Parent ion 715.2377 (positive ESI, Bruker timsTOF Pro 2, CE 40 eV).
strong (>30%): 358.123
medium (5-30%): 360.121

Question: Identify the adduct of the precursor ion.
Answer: [2M+H]+
Question: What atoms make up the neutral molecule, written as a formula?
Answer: C18H19N3O3S
